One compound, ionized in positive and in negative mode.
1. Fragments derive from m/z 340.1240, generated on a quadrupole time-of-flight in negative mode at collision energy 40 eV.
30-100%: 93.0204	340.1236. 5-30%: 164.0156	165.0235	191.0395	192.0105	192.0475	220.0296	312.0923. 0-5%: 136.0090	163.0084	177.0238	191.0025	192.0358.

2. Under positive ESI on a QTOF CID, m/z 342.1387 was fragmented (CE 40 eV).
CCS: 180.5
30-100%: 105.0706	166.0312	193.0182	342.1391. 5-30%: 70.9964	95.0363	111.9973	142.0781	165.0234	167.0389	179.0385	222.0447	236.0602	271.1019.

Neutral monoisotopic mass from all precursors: 341.1313 from 340.1240 as [M-H]-, 341.1314 from 342.1387 as [M+H]+.
FORMULA: C17H19N5OS
FRAGMENTS: from the [M-H]- precursor, 312.0923 C15H14N5OS-, 220.0296 C8H6N5OS-, 192.0358 C7H6N5S-, 192.0105 C7H4N4OS-, 165.0235 C6H5N4S-
SMILES: CCN(Cc1cccc(C)c1)C(=O)c1sc(-c2nnc[nH]2)nc1C
